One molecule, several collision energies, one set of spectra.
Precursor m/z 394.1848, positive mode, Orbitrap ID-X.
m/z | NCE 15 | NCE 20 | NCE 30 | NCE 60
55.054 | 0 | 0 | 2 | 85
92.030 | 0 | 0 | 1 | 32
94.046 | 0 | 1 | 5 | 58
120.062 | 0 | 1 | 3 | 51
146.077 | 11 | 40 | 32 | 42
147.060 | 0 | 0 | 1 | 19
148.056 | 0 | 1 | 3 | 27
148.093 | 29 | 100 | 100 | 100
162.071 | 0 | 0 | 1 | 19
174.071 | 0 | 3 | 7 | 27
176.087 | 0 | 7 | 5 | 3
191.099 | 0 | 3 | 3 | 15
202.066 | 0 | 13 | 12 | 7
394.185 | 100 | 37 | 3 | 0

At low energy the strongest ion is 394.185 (C19H23F3N5O+), but at high energy 148.093 (C7H12F2N+) outgrows it.
PRECURSOR_TYPE: [M+H]+
Exercise: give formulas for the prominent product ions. 191.099 C8H13F2N2O+; 148.093 C7H12F2N+; 146.077 C7H10F2N+; 120.062 C5H8F2N+; 94.046 C3H6F2N+; 92.030 C3H4F2N+; 55.054 C4H7+
So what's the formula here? C19H22F3N5O
Best-matching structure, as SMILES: O=C(NC1CCN(CC(F)F)CC1)c1nnn(-c2ccc(F)cc2)c1C1CC1
